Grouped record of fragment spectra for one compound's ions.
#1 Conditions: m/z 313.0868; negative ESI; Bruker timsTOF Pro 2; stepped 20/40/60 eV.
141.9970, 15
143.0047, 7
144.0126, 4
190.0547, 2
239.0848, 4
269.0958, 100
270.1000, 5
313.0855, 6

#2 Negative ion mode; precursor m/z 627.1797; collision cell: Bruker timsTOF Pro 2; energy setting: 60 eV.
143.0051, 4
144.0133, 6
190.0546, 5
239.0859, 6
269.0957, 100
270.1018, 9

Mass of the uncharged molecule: 314.0941 from 313.0868 as [M-H]-, 314.0935 from 627.1797 as [2M-H]-.
1. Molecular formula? C13H18N2O5S
2. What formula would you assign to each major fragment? from the [2M-H]- precursor, 269.0957 C12H17N2O3S-, 239.0859 C11H15N2O2S-, 190.0546 C7H12NO3S-, 144.0133 C5H6NO2S-
3. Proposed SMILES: Cn1cc(S(=O)(=O)N2CCC3(CCOC3)C2)cc1C(=O)O
